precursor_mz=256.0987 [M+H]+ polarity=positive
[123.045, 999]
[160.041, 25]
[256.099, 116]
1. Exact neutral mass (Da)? 255.0907
2. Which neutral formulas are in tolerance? C6H18N5O2PS (-1.8 ppm), C12H14FNO4 (+2.9 ppm), C10H11F2N5O (-6.8 ppm); 18 CHNOPSFCl formulas within 10 ppm
3. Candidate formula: C12H14FNO4
4. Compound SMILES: Cc1cc(C)c(C(=O)N2CCC(F)(C(=O)O)C2)o1
5. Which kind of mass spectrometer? Bruker timsTOF Pro 2
6. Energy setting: stepped 20/40/60 eV
7. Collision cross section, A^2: 155.1
